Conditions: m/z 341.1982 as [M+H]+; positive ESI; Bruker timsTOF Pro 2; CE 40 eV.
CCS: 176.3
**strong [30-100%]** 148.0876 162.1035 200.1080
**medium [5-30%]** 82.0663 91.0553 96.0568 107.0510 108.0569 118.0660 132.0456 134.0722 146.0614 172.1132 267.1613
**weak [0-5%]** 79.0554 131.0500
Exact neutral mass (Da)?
340.1899
Which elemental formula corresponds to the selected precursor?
C19H25N4O2+
Q: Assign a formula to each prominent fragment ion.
267.1613 C16H19N4+, 200.1080 C13H14NO+, 162.1035 C9H12N3+, 148.0876 C8H10N3+, 146.0614 C9H8NO+, 134.0722 C7H8N3+, 91.0553 C7H7+, 82.0663 C5H8N+
State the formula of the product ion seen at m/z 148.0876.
C8H10N3+
Which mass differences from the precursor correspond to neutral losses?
C3H6O2 (C3H6O2 (methyl acetate or propionic acid)) to 267.1613
Key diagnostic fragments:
91.0553 = benzyl/tropylium
From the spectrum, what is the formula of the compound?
C19H24N4O2
RDB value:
10
Substructures:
amide; aniline nitrogen; benzene ring; piperidine
Best-matching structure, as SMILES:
N1(C(=O)C(OCC)c2ccccc2)CCC(Nc2cccnn2)CC1
